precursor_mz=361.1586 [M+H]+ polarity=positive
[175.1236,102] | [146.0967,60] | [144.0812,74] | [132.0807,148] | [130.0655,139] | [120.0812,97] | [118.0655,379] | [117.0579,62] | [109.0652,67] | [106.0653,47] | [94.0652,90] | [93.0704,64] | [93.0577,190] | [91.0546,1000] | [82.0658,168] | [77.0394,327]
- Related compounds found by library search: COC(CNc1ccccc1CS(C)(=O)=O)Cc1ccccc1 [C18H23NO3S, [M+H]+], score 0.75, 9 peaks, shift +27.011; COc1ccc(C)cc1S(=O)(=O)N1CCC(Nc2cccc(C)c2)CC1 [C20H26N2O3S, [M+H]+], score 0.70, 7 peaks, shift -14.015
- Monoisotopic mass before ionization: 360.1508
- Candidate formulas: C19H24N2O3S (+1.6 ppm), C18H29ClO3S (-3.5 ppm), C13H27Cl2FN4O2 (+5.0 ppm), C19H27ClF2S (+6.4 ppm), C12H29N2O6PS (+8.1 ppm); 87 CHNOPSFCl formulas within 10 ppm
- Which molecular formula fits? C19H24N2O3S
- Characteristic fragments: 77.0394 = phenyl
- What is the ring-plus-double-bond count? 9
- Proposed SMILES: COc1ccc(C)cc1S(=O)(=O)N1CCC(Cc2cccnc2)CC1
- Which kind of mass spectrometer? Bruker timsTOF Pro 2
- Energy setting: 60 eV
- Collision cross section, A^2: 181.5
